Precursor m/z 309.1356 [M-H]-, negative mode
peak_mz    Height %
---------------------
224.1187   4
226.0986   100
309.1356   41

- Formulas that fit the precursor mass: C17H18N4O2 (-0.3 ppm), C10H23FN6S2 (+6.2 ppm), C15H17F3N4 (+7.6 ppm); 32 CHNOPSFCl formulas within 10 ppm
- Which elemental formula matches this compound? C17H18N4O2
- Which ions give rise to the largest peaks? 226.0986 C13H12N3O-
- Double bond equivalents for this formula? 11
- Compound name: 3-methyl-N-{3-[2-(2-methylphenyl)ethyl]-1H-pyrazol-5-yl}-1,2-oxazole-5-carboxamide
- Predicted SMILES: Cc1cc(C(=O)Nc2cc(CCc3ccccc3C)n[nH]2)on1
- Which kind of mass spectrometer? Bruker timsTOF Pro 2
- Energy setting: 20 eV
- Collision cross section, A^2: 184.8
